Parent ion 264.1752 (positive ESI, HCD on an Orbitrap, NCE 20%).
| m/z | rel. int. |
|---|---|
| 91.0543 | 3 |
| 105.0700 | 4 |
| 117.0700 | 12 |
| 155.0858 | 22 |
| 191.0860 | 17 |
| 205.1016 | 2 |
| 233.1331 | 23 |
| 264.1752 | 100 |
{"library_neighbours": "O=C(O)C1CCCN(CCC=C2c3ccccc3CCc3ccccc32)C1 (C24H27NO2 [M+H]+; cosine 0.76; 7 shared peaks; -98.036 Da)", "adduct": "[M+H]+", "candidate_formulas": "C19H21N (+2.0 ppm), C16H22FNO (-2.4 ppm), C9H19F2N7 (+3.5 ppm), C11H25N3O2S (+4.5 ppm)", "formula": "C19H21N", "neutral_losses": "CH5N (methylamine) to 233.1331", "diagnostic_ions": "91.0543 = benzyl/tropylium", "class": "Dibenzocycloheptenes", "name": "protriptyline", "smiles": "CNCCCC1c2ccccc2C=Cc2ccccc21"}
